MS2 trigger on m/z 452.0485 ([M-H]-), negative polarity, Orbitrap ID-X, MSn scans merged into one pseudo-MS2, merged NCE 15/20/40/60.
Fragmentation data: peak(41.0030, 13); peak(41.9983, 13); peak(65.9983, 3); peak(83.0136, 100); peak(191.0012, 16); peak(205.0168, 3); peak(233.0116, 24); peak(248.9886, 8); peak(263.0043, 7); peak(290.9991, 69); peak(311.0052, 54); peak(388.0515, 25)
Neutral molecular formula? C19H17ClFN3O5S
Which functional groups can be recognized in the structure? carboxylic acid; amide; lactam; thioether; benzene ring; aryl fluoride; aryl chloride
Name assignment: Flucloxacillin
Best-matching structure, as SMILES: Cc1onc(-c2c(F)cccc2Cl)c1C(=O)NC1C(=O)N2C1SC(C)(C)C2C(=O)O
